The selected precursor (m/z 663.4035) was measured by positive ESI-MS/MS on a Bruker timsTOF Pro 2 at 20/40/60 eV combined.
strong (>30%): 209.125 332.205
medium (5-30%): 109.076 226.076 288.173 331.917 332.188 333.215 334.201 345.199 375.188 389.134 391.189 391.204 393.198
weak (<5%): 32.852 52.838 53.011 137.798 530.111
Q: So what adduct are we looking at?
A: [2M+H]+
Q: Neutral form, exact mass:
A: 331.1984
Q: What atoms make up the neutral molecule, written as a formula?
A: C15H24F3N5
Q: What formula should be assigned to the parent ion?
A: C30H49F6N10+
Q: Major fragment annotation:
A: 332.205 C15H25F3N5+, 109.076 C6H9N2+
Q: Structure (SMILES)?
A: Cn1c(CN2CCN(CC(F)(F)F)CC2(C)C)nnc1C1CC1
